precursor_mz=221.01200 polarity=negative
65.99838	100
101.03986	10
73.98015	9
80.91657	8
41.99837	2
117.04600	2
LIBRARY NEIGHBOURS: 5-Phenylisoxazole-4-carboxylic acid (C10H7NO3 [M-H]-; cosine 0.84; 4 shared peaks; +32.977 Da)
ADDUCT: [M-H]-
FORMULA: C10H7ClN2O2
SMILES: O=c1cc(Cl)[nH]n(-c2ccccc2)c1=O
INSTRUMENT: Orbitrap ID-X
COLLISION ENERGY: NCE 60%
